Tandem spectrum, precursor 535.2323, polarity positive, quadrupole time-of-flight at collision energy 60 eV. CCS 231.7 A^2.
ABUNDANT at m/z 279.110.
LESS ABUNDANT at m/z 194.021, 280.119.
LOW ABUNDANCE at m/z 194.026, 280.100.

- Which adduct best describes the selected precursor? [2M+Na]+
- what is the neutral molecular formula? C15H16N2O2
- Which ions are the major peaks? 279.110 C15H16N2NaO2+, 194.021 C10H5NNaO2+
- Can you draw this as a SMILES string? O=C(c1cccc2ccc(O)nc12)N1CCCCC1
